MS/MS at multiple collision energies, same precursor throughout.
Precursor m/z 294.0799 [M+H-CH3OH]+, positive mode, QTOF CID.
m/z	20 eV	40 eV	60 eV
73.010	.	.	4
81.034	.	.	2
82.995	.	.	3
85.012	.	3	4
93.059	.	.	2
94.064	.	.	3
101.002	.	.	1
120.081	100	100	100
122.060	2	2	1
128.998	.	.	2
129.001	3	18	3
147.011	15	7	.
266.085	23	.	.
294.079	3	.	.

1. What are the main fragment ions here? 266.085 C13H16NO3S+; 147.011 C5H7O3S+; 129.001 C5H5O2S+; 120.081 C8H10N+
2. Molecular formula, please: C15H19NO5S
3. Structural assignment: COC(=O)C(c1ccccc1)N(C)C(=O)C1CCS(=O)(=O)C1
4. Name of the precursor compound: methyl 2-[1-(1,1-dioxo-1lambda6-thiolan-3-yl)-N-methylformamido]-2-phenylacetate
